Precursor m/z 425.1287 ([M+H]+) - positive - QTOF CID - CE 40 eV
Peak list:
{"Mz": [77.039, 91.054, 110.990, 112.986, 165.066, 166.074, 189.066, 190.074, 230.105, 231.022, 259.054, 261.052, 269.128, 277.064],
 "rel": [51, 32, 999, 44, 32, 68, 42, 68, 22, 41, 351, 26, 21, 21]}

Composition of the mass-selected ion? C21H21N4O4S+. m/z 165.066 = C8H9N2O2+. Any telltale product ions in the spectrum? 77.039 = phenyl. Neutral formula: C21H20N4O4S. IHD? 14. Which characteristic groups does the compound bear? amide, benzene ring, thiophene, alkyne. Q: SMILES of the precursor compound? C1COc2cc(NC(=O)c3cccs3)c(NC(=O)CCC3(CCC#C)N=N3)cc2O1.
